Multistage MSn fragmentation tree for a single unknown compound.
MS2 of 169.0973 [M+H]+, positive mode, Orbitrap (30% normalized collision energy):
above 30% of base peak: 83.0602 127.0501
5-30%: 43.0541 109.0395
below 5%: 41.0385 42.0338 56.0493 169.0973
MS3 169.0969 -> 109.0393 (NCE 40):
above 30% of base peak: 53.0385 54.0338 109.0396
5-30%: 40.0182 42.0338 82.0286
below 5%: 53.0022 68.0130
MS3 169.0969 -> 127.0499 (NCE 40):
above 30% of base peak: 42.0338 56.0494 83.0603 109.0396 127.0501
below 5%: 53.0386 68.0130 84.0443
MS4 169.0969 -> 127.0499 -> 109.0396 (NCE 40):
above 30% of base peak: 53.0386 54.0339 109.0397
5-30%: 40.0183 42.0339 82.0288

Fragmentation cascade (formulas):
C8H13N2O2+ -(C3H8O)-> C5H5N2O+
C8H13N2O2+ -(C3H6)-> C5H7N2O2+ -(H2O)-> C5H5N2O+
Neutral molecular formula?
C8H12N2O2
Inferred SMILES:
Cc1c(C(=O)O)cnn1C(C)C
